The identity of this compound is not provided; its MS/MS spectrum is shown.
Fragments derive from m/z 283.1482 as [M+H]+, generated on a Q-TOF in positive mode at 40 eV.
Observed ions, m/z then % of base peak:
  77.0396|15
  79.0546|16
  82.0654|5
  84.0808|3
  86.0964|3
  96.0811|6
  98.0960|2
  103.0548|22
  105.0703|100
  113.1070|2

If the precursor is [M+H]+, then M = 283.1482 - 1.0073 = 282.1409 Da.
Mass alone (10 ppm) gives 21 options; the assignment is C14H22N2O2S, error +2.6 ppm, RDBE 5.
Proposed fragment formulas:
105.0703 C8H9+, loss of C6H14N2O2S
103.0548 C8H7+, loss of C6H16N2O2S
96.0811 C6H10N+, loss of C8H13NO2S
82.0654 C5H8N+, loss of C9H15NO2S
79.0546 C6H7+, loss of C8H16N2O2S
77.0396 C6H5+, loss of C8H18N2O2S; phenyl
Best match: c1(CC)ccccc1S(=O)(=O)N1CC(CN(C)C)C1 [C14H22N2O2S]
